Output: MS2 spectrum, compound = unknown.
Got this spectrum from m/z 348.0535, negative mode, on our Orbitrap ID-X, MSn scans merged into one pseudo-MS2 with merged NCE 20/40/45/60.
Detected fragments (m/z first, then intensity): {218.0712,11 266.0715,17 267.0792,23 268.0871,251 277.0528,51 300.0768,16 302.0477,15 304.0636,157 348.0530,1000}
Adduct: [M-H]-
Neutral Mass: 349.0618
Formula: C19H12ClN3O2
Name: Silmitasertib
Smiles: O=C(O)c1ccc2c(c1)nc(Nc1cccc(Cl)c1)c1ccncc12
